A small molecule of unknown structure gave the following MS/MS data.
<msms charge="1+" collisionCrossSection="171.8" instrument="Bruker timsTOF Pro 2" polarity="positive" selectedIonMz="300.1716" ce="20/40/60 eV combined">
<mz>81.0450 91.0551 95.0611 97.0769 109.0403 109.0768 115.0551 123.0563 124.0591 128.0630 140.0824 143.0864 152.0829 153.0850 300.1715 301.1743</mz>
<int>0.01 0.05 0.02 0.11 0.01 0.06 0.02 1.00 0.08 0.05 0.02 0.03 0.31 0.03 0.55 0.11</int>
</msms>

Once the [M+H]+ adduct is accounted for, M = 300.1716 - 1.0073 = 299.1643 Da.
22 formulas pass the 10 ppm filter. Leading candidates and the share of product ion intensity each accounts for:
C14H22FN3O3 -0.7 ppm, 86%
C17H21N3O2 +3.2 ppm, 89%
C12H22ClN7 +6.0 ppm, 82%
C14H25N3O2S -8.1 ppm, 83%
C10H18FN9O +8.3 ppm, 89%
Parsimony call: C17H21N3O2 (+3.2 ppm, RDBE 9) beats C10H18FN9O, which covers the fragments equally but needs more heteroatom kinds.
My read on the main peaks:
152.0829 C7H10N3O+, loss of C10H12O
128.0630 C10H8+, loss of C7H14N3O2
123.0563 C6H7N2O+, loss of C11H15NO
97.0769 C5H9N2+, loss of C12H13NO2
91.0551 C7H7+, loss of C10H15N3O2; benzyl/tropylium
In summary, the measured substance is Cc1cc(C(=O)NCC2CCOC2c2ccccc2)n(C)n1, of composition C17H21N3O2.
